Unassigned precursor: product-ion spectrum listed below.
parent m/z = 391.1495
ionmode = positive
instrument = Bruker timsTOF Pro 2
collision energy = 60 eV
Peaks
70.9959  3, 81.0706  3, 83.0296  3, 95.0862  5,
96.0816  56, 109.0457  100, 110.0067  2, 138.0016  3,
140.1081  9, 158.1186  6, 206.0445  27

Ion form [M+H]+; neutral M computed as 391.1495 - 1.0073 = 390.1422.
137 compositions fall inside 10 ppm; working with C20H23FN2O3S (+2.3 ppm; RDBE 10).
My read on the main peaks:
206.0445 C11H9FNS+, loss of C9H15NO3
158.1186 C8H16NO2+, loss of C12H8FNOS
140.1081 C8H14NO+, loss of C12H10FNO2S
109.0457 C7H6F+, loss of C13H18N2O3S; fluorobenzyl
96.0816 C6H10N+, loss of C14H14FNO3S
Fragment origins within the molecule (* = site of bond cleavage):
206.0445 *Cc1csc(Cc2ccc(F)cc2)n1
158.1186 *N1CCCC(CCC(=O)O)C1
109.0457 *Cc1ccc(F)cc1
96.0816 *CC1CCCN(*)C1
Answer: C20H23FN2O3S, O=C(O)CCC1CCCN(C(=O)Cc2csc(Cc3ccc(F)cc3)n2)C1
